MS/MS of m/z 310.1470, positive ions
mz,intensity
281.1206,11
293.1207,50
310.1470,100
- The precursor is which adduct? [M+H]+
- Uncharged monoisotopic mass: 309.1390
- Formula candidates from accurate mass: C16H23NO3S (-0.5 ppm), C17H16FN5 (+2.4 ppm), C9H23N7OS2 (-2.7 ppm), C13H21F2NO5 (+3.1 ppm); 14 CHNOPSFCl formulas within 5 ppm
- Determine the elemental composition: C17H16FN5
- Identify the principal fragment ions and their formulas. 293.1207 C17H14FN4+, 281.1206 C16H14FN4+
- What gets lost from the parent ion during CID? H3N (ammonia) to 293.1207
- Annotation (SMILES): c1cc(CN)ccc1Nc1ncc(F)c(Nc2ccccc2)n1
- Instrument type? Orbitrap ID-X
- Which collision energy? NCE 20
